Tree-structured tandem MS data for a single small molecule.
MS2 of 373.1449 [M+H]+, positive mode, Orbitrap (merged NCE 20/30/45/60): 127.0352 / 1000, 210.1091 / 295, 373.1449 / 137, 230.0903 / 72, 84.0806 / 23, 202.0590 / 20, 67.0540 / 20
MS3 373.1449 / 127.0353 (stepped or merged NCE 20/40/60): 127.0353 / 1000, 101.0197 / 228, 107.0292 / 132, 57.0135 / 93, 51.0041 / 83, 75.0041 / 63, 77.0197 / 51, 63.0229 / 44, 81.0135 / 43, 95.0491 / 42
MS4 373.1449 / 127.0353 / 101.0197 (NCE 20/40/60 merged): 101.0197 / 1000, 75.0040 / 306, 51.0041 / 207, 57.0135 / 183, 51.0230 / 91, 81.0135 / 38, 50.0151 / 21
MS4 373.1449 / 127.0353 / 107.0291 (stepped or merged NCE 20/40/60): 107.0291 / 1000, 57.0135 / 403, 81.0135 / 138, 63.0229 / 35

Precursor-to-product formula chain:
C17H18F5N4+, minus C10H13F3N4 gives C7H5F2+, minus C2H2 gives C5H3F2+
C17H18F5N4+, minus C10H13F3N4 gives C7H5F2+, minus FH gives C7H4F+
Question: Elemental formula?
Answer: C17H17F5N4
Question: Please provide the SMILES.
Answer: Fc1ccc(CN2CCC(Nc3ccc(C(F)(F)F)nn3)CC2)cc1F
